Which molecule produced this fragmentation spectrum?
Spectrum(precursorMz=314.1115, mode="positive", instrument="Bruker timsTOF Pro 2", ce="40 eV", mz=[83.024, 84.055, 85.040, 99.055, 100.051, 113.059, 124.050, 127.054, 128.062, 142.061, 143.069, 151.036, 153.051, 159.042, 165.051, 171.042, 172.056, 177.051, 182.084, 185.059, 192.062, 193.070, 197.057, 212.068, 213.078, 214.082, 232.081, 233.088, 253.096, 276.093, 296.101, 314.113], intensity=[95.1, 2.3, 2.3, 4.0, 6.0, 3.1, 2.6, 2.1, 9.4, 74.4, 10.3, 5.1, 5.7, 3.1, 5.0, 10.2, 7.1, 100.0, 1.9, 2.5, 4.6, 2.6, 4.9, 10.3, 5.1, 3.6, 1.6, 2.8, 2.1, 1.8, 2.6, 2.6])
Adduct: [M+H]+
Formula: C14H14F3N3O2
Smiles: Cc1nnc(N2CC(O)CC2c2cccc(C(F)(F)F)c2)o1
